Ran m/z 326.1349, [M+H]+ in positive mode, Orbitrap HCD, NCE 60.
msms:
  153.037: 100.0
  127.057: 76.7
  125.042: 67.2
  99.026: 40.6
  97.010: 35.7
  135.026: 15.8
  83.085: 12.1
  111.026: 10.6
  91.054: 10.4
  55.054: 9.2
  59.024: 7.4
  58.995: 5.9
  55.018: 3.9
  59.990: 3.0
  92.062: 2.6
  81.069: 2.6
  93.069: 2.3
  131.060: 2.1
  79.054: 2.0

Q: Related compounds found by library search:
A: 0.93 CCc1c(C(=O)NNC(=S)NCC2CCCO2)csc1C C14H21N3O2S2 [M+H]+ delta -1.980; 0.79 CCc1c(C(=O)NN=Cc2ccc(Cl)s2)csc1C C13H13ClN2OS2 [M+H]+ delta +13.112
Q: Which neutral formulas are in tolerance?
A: C20H17F2NO (-0.6 ppm), C15H23N3OS2 (-1.9 ppm), C8H20F4N5O2P (-4.5 ppm); 24 CHNOPSFCl formulas within 5 ppm
Q: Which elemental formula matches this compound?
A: C15H23N3OS2
Q: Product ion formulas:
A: 153.037 C8H9OS+; 127.057 C7H11S+; 125.042 C7H9S+; 99.026 C5H7S+; 97.010 C5H5S+
Q: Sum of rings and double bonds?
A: 6
Q: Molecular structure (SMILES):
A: CCc1c(C(=O)NNC(=S)NC2CCCCC2)csc1C
